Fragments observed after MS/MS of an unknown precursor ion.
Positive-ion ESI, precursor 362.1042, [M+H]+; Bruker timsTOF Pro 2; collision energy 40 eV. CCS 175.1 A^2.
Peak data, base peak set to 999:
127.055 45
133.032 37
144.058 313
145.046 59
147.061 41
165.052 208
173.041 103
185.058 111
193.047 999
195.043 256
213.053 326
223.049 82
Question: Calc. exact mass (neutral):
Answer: 361.0959
Question: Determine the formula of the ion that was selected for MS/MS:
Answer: C16H19F3NO3S+
Question: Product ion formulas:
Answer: 213.053 C11H8F3O+; 195.043 C11H6F3+; 185.058 C10H8F3+; 147.061 C10H8F+; 133.032 C5H9O2S+
Question: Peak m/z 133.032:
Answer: C5H9O2S+
Question: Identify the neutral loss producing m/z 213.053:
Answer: C5H11NO2S
Question: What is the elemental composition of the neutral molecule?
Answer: C16H18F3NO3S
Question: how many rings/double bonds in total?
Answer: 7
Question: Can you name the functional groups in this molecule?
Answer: amide, benzene ring, trifluoromethyl
Question: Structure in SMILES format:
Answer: O=C(NC1CCS(=O)(=O)CC1)C1CC1c1ccccc1C(F)(F)F
Question: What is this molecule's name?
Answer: N-(1,1-dioxo-1lambda6-thian-4-yl)-2-[2-(trifluoromethyl)phenyl]cyclopropane-1-carboxamide
